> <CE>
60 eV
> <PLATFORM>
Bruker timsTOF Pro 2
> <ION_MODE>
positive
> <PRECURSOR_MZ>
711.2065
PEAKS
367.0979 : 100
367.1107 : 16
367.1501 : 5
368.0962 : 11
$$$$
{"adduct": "[2M+Na]+", "formula": "C17H14F2N4O2", "precursor_ion": "C34H28F4N8NaO4+"}
